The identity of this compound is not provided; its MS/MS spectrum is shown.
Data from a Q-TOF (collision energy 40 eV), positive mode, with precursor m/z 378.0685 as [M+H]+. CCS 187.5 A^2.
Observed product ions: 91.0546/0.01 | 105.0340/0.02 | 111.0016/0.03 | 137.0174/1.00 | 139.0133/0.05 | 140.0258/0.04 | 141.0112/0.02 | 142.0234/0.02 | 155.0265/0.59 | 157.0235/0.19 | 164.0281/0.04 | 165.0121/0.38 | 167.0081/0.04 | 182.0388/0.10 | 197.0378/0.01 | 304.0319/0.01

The [M+H]+ assignment implies a neutral mass of 378.0685 - 1.0073 = 377.0612 Da.
Formula: C17H16ClN3O3S, +3.0 ppm, RDBE 11 (one of 156 candidates at 10 ppm).
Diagnostic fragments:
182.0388 C7H8N3OS+, loss of C10H9ClO2
165.0121 C7H5N2OS+, loss of C10H12ClNO2
164.0281 C7H6N3S+, loss of C10H11ClO3
155.0265 C8H8ClO+, loss of C9H9N3O2S
137.0174 C6H5N2S+, loss of C11H12ClNO3
Product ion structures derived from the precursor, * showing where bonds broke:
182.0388 *NC(=O)Cc1cn2ccsc2n1
165.0121 *C(=O)Cc1cn2ccsc2n1
137.0174 *Cc1cn2ccsc2n1
These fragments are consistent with methyl 3-(2-chlorophenyl)-3-(2-{imidazo[2,1-b][1,3]thiazol-6-yl}acetamido)propanoate, C17H16ClN3O3S (c1csc2nc(CC(=O)NC(CC(=O)OC)c3ccccc3Cl)cn12).
